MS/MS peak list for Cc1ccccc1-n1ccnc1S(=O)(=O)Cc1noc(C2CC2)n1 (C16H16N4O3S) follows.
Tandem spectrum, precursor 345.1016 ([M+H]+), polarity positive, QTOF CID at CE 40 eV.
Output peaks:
5–30 % | 277.075 [C12H13N4O2S+] 223.054 [C10H11N2O2S+] 187.033 [C10H7N2S+] 186.103 177.048 [C9H9N2S+] 175.033 [C9H7N2S+] 157.076 [C10H9N2+] 130.066 118.066 117.058 116.050 107.050 69.034
> 30 % | 205.043 [C10H9N2OS+] 159.092 [C10H11N2+]
Collision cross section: 175.1
